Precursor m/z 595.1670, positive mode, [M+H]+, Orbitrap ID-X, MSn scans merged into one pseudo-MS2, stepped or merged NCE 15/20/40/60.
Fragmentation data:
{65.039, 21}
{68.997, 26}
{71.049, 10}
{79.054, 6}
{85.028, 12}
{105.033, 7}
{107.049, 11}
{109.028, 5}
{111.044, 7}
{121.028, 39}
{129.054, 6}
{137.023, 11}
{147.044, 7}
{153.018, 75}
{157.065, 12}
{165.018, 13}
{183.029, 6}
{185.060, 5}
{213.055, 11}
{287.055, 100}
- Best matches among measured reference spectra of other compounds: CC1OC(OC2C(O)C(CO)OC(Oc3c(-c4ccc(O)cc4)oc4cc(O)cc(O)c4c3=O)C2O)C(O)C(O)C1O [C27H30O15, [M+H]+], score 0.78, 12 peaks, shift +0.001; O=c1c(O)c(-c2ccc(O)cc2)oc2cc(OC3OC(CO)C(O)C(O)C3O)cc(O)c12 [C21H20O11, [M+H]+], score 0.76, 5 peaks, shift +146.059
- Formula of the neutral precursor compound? C27H30O15
- Interpreted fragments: 287.055 C15H11O6+; 165.018 C8H5O4+; 153.018 C7H5O4+; 137.023 C7H5O3+; 121.028 C7H5O2+; 85.028 C4H5O2+; 68.997 C3HO2+; 65.039 C5H5+
- Class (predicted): Phenylpropanoids and polyketides > Flavonoids > Flavonoid glycosides
- How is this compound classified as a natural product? Shikimates and Phenylpropanoids / Flavonoids
- Inferred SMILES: O1C(COC2OC(C)C(O)C(O)C2O)C(O)C(O)C(O)C1Oc1c(-c2ccc(O)cc2)oc2cc(O)cc(O)c2c1=O
- Proposed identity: Nicotiflorin
